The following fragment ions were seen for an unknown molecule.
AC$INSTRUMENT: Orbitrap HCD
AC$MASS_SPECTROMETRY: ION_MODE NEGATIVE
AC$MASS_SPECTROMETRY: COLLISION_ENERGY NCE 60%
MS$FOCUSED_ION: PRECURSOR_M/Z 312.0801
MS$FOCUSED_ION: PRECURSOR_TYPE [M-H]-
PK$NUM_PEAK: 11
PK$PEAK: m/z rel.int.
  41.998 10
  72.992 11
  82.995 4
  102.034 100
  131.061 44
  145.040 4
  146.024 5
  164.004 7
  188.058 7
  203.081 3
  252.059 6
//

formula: C16H15N3O2S
groups: amide; aniline nitrogen; benzene ring; thiophene
smiles: CN(C)c1ccc(C(=O)Nc2cc(-c3cccs3)no2)cc1
name: 4-(DIMETHYLAMINO)-N-[3-(THIOPHEN-2-YL)-1,2-OXAZOL-5-YL]BENZAMIDE
